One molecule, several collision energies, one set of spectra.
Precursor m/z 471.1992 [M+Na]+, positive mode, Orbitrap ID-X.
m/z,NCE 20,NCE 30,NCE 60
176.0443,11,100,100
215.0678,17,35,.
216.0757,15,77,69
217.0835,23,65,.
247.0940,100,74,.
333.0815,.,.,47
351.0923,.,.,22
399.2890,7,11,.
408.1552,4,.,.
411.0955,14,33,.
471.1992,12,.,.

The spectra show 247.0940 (C12H16NaO4+) as the strongest signal at low energy, with 176.0443 (C8H9NaO3+) taking its place at high energy.
{"fragments": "247.0940 C12H16NaO4+, 217.0835 C11H14NaO3+, 216.0757 C11H13NaO3+, 215.0678 C11H12NaO3+, 176.0443 C8H9NaO3+", "formula": "C24H32O8", "class": "Organooxygen compounds", "np_class": "Shikimates and Phenylpropanoids > Lignans", "name": "Asatone", "smiles": "C(=C)CC12C=C(OC)C(=O)C(OC)(OC)C1C1C(CC=C)=CC2(OC)C(=O)C1(OC)OC", "reported_from": "Asarum hexalobum, Asarum tamaense, Asarum subglobosum, Asarum savatieri, among others"}
